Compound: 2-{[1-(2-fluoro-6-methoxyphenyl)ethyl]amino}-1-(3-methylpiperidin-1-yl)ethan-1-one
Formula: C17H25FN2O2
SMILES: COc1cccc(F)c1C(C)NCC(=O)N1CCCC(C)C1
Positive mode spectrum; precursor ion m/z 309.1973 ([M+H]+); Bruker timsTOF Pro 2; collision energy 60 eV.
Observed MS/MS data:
"Mass","Relative intensity","Ion"
"75.024","0.03",""
"77.039","0.68",""
"79.055","0.02",""
"90.047","0.03",""
"95.030","0.02","C6H4F+"
"97.046","0.07","C6H6F+"
"100.113","0.14","C6H14N+"
"101.039","0.09",""
"102.047","0.06","C8H6+"
"103.055","1.00",""
"109.045","0.12","C7H6F+"
"118.042","0.05",""
"121.045","0.05","C8H6F+"
"123.061","0.07","C8H8F+"
"133.065","0.05",""
"137.040","0.07","C8H6FO+"
"138.048","0.24","C8H7FO+"
"153.072","0.18","C9H10FO+"
CCS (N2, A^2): 175.5
